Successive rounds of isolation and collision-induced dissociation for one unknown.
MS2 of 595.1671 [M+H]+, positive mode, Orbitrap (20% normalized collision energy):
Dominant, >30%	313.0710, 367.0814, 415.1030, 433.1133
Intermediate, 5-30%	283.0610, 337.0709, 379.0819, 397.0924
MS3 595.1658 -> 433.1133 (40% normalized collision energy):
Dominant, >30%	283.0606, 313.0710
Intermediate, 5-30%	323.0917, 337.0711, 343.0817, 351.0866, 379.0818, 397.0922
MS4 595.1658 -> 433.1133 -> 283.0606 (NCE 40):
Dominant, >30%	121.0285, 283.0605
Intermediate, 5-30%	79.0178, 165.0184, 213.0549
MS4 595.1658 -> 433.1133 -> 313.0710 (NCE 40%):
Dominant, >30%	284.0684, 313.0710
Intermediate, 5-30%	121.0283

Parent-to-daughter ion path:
C27H31O15+ -(C6H10O5)-> C21H21O10+ -(C5H10O5)-> C16H11O5+
C27H31O15+ -(C6H10O5)-> C21H21O10+ -(C4H8O4)-> C17H13O6+
1. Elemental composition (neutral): C27H30O15
2. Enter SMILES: C1(OC2OC(CO)C(O)C(O)C2O)C(c2c(O)cc(O)c3c(=O)cc(-c4ccc(O)cc4)oc23)OC(CO)C(O)C1O
